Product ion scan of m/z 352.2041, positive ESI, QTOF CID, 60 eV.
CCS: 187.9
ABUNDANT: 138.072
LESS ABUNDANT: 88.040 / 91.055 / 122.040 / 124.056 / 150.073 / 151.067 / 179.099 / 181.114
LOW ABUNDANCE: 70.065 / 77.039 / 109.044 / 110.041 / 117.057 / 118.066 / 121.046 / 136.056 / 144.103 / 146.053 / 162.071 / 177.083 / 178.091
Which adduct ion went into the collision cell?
[M+H]+
What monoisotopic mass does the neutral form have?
351.1958
PRECURSOR_FORMULA:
C18H27FN3O3+
Assigned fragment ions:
181.114 C10H14FN2+, 150.073 C9H9FN+, 138.072 C8H9FN+
Assignment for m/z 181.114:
C10H14FN2+
What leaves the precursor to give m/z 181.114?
C8H13NO3
Elemental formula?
C18H26FN3O3
Rings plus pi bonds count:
7
Contained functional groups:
carboxylic acid; amide; tertiary amine; aniline nitrogen; benzene ring; piperazine; aryl fluoride
Structure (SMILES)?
CCC(C)N(CC(=O)O)CC(=O)N1CCN(c2ccccc2F)CC1
What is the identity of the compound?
2-[(butan-2-yl)({2-[4-(2-fluorophenyl)piperazin-1-yl]-2-oxoethyl})amino]acetic acid
